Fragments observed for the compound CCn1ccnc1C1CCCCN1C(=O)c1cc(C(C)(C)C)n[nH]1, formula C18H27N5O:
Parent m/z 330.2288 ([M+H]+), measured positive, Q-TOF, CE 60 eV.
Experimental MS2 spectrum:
strong (>30%): 151.0871
medium (5-30%): 81.0455 84.0815 97.0763 107.0607 108.0686 135.0921 136.0635 163.1237
weak (<5%): 69.0455 95.0244 111.0920 119.0607 120.0680 121.0761 133.0765
